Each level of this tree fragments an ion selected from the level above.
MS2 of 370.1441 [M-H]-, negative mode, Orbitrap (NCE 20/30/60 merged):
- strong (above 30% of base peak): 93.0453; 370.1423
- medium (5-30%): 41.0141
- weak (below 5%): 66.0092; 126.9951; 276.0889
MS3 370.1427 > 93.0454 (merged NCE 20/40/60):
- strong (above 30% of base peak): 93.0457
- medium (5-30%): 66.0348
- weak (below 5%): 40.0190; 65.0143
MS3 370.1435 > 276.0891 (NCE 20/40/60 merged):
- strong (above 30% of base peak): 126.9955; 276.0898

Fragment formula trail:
C19H21ClN5O- -(C14H16ClN3O)-> C5H5N2-
Identify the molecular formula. C19H22ClN5O
Translate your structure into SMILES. N#CNC(=NCCCCCCOc1ccc(Cl)cc1)Nc1ccncc1
